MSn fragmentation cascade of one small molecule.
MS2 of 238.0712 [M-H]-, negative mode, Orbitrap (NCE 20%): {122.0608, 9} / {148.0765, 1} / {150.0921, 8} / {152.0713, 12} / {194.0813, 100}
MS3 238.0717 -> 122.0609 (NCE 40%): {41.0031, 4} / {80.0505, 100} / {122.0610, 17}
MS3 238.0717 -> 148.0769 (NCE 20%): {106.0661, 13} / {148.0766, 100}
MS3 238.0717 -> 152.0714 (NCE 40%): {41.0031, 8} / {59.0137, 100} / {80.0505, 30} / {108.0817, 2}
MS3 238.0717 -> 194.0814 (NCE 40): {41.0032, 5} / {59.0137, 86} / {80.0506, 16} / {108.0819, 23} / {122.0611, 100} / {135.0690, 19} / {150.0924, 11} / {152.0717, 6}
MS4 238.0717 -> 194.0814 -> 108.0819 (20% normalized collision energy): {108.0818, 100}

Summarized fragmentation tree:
C11H12NO5- -(C4H4O4)-> C7H8NO-
C11H12NO5- -(C2H2O4)-> C9H10NO-
C11H12NO5- -(C3H2O3)-> C8H10NO2-
C11H12NO5- -(CO2)-> C10H12NO3- -(C3H2O3)-> C7H10N-
Neutral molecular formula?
C11H13NO5
Best-matching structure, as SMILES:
CC(=O)c1[nH]cc(CCC(=O)O)c1CC(=O)O
